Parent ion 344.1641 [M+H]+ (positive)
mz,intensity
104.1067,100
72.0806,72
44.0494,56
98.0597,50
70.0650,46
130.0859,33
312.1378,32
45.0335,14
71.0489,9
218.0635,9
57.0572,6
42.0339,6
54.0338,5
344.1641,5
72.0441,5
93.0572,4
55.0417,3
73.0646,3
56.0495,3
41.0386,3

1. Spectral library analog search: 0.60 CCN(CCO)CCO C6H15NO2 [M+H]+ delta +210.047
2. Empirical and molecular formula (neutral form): C15H25N3O4S
3. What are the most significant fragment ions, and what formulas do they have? 104.1067 C5H14NO+, 98.0597 C5H8NO+, 72.0806 C4H10N+, 70.0650 C4H8N+, 44.0494 C2H6N+
4. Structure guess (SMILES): COCCCN(C)C(=O)Nc1ccc(S(=O)(=O)N(C)C)c(C)c1
5. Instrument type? Orbitrap ID-X, MSn scans merged into one pseudo-MS2
6. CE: merged NCE 20/30/40/60
